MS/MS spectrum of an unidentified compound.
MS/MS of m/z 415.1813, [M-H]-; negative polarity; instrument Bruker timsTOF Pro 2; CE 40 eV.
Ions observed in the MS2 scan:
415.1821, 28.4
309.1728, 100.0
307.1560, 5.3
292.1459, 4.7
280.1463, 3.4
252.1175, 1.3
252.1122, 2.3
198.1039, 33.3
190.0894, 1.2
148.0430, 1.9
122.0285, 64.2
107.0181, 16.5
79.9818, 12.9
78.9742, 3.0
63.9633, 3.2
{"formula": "C21H28N4O3S", "rdbe": "10", "groups": "amide, sulfonamide, benzene ring, piperidine, pyrazole", "smiles": "CCCS(=O)(=O)N1CCC(C(=O)Nc2c3c(nn2-c2ccccc2)CCC3)CC1", "name": "N-{2-phenyl-2H,4H,5H,6H-cyclopenta[c]pyrazol-3-yl}-1-(propane-1-sulfonyl)piperidine-4-carboxamide"}
